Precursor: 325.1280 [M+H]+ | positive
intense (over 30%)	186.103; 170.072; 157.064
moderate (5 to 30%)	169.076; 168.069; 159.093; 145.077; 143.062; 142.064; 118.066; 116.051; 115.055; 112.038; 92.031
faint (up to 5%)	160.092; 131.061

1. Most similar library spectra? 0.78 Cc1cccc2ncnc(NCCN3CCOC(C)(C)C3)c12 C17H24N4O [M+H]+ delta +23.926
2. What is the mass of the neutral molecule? 324.1198
3. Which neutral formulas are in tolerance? C12H25ClN4S2 (-0.6 ppm), C15H15F3N4O (+2.9 ppm), C13H12N10O (+3.6 ppm); 53 CHNOPSFCl formulas within 10 ppm
4. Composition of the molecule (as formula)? C15H15F3N4O
5. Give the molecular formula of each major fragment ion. 169.076 C11H9N2+, 145.077 C6H10FN2O+, 143.062 C6H8FN2O+, 112.038 C3H5F3N+, 92.031 C3H4F2N+
6. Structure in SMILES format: Cc1cccc2ncnc(NC3CCN(CC(F)(F)F)C3=O)c12
7. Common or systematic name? 3-[(5-methylquinazolin-4-yl)amino]-1-(2,2,2-trifluoroethyl)pyrrolidin-2-one
8. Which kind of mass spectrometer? Bruker timsTOF Pro 2
9. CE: 60 eV
10. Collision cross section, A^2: 169.3
